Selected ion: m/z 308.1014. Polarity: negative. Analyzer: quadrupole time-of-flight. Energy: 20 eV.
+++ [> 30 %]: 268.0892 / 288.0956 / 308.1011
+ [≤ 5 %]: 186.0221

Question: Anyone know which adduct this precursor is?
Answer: [M-H]-
Question: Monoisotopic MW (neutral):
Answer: 309.1089
Question: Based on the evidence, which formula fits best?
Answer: C15H14F3N3O
Question: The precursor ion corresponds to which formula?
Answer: C15H13F3N3O-
Question: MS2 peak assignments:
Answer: 288.0956 C15H12F2N3O-; 268.0892 C15H11FN3O-
Question: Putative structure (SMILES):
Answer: O=C(c1c[nH]nc1-c1c(F)cccc1F)N1CCCC1CF
